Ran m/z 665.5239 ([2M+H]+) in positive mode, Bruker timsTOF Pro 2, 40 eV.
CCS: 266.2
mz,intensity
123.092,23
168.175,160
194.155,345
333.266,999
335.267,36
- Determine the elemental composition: C19H32N4O
- Proposed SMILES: CC(Cc1cnn(C)c1)NC(=O)N1CCCC2(CCCCC2)CC1
